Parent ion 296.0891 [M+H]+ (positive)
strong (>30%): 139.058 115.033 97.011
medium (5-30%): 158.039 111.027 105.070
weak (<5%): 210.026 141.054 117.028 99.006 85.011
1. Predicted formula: C13H17N3OS2
2. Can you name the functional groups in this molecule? amide; thiophene
3. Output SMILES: N(C(=O)c1snnc1CC)C(c1cccs1)C(C)C
4. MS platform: Bruker timsTOF Pro 2
5. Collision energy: 40 eV
6. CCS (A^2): 167.1
